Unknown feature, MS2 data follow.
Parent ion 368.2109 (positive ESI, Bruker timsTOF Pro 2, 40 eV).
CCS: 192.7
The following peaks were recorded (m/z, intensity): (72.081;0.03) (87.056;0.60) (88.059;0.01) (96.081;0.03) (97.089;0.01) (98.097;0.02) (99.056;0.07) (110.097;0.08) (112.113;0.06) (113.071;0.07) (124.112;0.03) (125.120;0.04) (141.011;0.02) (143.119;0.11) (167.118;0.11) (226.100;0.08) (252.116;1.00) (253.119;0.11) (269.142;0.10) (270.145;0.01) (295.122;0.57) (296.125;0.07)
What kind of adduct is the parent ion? [M+H]+. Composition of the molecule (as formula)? C19H30ClN3O2. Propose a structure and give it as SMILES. CC(C)(C)NC(=O)NCCN1CCCC(COc2ccccc2Cl)C1.
